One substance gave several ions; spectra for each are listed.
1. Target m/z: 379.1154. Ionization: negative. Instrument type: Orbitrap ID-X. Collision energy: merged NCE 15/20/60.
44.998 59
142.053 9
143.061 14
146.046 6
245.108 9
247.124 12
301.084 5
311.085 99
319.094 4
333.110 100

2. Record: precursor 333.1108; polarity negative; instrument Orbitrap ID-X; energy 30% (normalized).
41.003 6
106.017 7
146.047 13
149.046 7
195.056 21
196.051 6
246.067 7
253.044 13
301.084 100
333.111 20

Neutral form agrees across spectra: 334.1172 from 379.1154 as [M+HCOO]-, 334.1181 from 333.1108 as [M-H]-.
FORMULA: C17H14N6O2
FRAGMENTS: from the [M+HCOO]- precursor, 333.110 C17H13N6O2-; 319.094 C16H11N6O2-; 301.084 C16H9N6O-; 143.061 C9H7N2-; 142.053 C9H6N2-
SMILES: COc1ccc2nnc(CNC(=O)c3ccc4ncccc4c3)n2n1
